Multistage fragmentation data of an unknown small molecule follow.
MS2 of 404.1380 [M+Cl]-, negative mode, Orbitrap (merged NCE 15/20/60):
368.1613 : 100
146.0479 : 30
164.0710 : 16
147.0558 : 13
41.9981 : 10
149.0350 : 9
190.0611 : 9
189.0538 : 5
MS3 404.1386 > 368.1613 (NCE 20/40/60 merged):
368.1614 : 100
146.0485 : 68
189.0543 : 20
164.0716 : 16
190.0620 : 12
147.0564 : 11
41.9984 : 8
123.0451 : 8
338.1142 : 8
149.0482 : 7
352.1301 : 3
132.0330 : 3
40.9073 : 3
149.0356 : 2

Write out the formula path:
C20H23ClN3O4- -(ClH)-> C20H22N3O4-
1. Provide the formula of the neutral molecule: C20H23N3O4
2. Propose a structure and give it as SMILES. COc1cc(C)c(C(C)NC(=O)c2ccc3[nH]c(=O)n(C)c3c2)cc1OC
3. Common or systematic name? N-[1-(4,5-dimethoxy-2-methylphenyl)ethyl]-3-methyl-2-oxo-2,3-dihydro-1H-1,3-benzodiazole-5-carboxamide
